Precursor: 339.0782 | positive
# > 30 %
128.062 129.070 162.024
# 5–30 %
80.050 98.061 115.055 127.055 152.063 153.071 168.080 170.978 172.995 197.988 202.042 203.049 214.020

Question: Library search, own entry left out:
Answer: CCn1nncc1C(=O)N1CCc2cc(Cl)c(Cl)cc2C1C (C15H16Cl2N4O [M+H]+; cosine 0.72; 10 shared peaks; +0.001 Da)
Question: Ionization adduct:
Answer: [M+H]+
Question: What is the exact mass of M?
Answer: 338.0701
Question: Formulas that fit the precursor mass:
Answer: C15H16Cl2N4O (+2.4 ppm), C10H10N8O6 (-4.2 ppm), C11H22ClF2O3PS (+7.5 ppm), C8H21Cl2N4O4P (+9.4 ppm); 111 CHNOPSFCl formulas within 10 ppm
Question: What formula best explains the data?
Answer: C15H16Cl2N4O
Question: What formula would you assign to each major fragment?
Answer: 214.020 C10H10Cl2N+, 197.988 C9H6Cl2N+, 162.024 C10H7Cl+, 129.070 C10H9+, 128.062 C10H8+, 127.055 C10H7+, 98.061 C5H8NO+, 80.050 C5H6N+
Question: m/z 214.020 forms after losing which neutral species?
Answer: C5H7N3O
Question: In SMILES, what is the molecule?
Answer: CCn1cc(C(=O)N2CCc3cc(Cl)cc(Cl)c3C2C)nn1
Question: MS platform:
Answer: Bruker timsTOF Pro 2
Question: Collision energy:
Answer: 60 eV
Question: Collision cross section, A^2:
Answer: 175.2
